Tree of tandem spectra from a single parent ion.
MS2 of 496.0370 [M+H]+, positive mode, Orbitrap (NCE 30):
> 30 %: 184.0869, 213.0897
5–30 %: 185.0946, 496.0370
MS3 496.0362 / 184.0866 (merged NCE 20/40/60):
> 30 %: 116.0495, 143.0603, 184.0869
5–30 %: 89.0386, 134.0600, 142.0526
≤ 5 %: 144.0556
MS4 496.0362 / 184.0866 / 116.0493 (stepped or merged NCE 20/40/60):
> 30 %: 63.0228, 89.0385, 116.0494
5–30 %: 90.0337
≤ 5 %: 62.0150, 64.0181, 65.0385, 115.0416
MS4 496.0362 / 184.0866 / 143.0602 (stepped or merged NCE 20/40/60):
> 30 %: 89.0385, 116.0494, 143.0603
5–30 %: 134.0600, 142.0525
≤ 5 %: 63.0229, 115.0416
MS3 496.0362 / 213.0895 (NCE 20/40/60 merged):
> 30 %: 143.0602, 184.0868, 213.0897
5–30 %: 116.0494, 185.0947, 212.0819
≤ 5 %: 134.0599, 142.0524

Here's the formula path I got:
C16H11F9N3O3S+, minus C5HF9O3S gives C11H10N3+, minus C2H3N gives C9H7N2+
C16H11F9N3O3S+, minus C4F9O2S gives C12H11N3O+
1. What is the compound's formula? C16H10F9N3O3S
2. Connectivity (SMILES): FC(F)(F)C(F)(F)C(F)(F)C(F)(F)S(=O)(=O)OC1=CCc2nnc(C)n2-c2ccccc21
